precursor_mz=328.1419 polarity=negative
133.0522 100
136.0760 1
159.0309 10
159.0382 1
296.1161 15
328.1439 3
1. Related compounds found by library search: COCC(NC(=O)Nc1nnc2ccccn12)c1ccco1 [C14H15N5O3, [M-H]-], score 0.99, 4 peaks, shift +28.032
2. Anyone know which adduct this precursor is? [M-H]-
3. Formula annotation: C16H19N5O3
4. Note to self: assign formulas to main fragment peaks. 296.1161 C15H14N5O2-, 159.0309 C7H3N4O-, 133.0522 C6H5N4-
5. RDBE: 10
6. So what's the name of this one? 3-[1-(5-ethylfuran-2-yl)-2-methoxyethyl]-1-{[1,2,4]triazolo[4,3-a]pyridin-3-yl}urea
7. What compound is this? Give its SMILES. CCc1ccc(C(COC)NC(=O)Nc2nnc3ccccn23)o1
8. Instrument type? Bruker timsTOF Pro 2
9. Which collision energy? 20 eV
10. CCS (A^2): 186.9
